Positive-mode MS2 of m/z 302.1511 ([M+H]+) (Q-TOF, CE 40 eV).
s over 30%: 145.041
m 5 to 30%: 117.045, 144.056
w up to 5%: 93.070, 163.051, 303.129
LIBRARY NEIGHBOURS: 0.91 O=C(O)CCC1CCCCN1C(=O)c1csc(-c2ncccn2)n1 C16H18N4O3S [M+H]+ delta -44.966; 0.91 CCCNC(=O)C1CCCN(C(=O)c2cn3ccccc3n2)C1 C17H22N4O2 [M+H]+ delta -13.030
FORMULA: C16H19N3O3
RDBE: 9
GROUPS: amide; alcohol; pyridine
NAME: N-[(1R,3R)-3-hydroxy-7-oxaspiro[3.5]nonan-1-yl]-1H-pyrrolo[3,2-b]pyridine-3-carboxamide
SMILES: O=C(NC1CC(O)C12CCOCC2)c1c[nH]c2cccnc12
